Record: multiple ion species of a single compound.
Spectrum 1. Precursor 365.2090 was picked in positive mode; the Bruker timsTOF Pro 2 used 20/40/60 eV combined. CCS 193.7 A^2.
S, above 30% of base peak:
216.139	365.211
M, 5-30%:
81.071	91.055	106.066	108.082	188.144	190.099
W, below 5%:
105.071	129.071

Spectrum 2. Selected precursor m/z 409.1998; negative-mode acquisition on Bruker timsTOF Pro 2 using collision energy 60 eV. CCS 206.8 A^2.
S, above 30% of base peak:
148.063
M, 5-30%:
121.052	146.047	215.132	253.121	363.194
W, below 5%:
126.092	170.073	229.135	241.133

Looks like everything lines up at 364.2017 from 365.2090 as [M+H]+, 364.2016 from 409.1998 as [M+HCOO]- neutral.
Question: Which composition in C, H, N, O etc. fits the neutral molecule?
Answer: C20H24N6O
Question: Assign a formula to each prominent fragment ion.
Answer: from the [M+HCOO]- precursor, 363.194 C20H23N6O-, 253.121 C13H13N6-, 148.063 C6H6N5-, 146.047 C6H4N5-, 121.052 C5H5N4-
Question: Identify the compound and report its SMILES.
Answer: c1nn(C)c2ncnc(NCc3cccc(NC(=O)C4CCCCC4)c3)c12
